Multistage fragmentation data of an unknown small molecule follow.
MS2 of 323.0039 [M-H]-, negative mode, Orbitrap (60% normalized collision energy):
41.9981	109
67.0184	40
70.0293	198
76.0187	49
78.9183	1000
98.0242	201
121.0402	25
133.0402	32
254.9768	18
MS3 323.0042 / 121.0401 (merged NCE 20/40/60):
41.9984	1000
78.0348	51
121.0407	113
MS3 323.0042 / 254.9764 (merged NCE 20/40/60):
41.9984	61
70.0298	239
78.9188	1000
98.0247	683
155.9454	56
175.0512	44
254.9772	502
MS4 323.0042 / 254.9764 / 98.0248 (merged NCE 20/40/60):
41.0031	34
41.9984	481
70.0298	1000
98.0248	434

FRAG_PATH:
C13H12BrN2O3-, minus C7H7BrO2 gives C6H5N2O-
C13H12BrN2O3-, minus C4H4O gives C9H8BrN2O2-, minus C5H4BrN gives C4H4NO2-
- Molecular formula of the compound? C13H13BrN2O3
- Candidate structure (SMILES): CC(O)(CNC(=O)c1cncc(Br)c1)c1ccco1
